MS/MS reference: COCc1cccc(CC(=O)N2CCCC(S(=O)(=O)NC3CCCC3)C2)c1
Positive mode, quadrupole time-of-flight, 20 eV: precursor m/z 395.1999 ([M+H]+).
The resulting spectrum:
395.2009 6 "C20H31N2O4S+"
363.1739 22 "C19H27N2O3S+"
299.2119 100
297.1266 4 "C14H21N2O3S+"
280.1008 14 "C14H18NO3S+"
231.1173 6
216.1390 43 "C14H18NO+"
214.1238 13 "C14H16NO+"
84.0815 12 "C5H10N+"
Ion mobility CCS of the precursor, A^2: 196.4
